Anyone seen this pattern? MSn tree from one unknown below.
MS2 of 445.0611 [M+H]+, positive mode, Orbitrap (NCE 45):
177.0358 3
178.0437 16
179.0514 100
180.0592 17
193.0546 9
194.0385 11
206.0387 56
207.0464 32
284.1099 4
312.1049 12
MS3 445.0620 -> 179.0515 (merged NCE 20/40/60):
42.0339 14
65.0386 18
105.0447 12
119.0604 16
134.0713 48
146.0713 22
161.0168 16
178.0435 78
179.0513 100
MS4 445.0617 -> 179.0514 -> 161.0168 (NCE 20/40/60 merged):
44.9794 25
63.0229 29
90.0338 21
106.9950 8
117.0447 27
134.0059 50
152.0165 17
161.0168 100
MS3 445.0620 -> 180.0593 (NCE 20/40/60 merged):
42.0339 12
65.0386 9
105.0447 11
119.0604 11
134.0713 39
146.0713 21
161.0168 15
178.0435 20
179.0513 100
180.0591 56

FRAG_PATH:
C17H16F3N4O3S2+ -(C9H6F3NO3S)-> C8H10N3S+
Q: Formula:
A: C17H15F3N4O3S2
Q: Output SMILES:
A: c12nnc(C)c(C)c1c(N)c(C(=O)NCc1ccc(S(=O)(=O)C(F)(F)F)cc1)s2
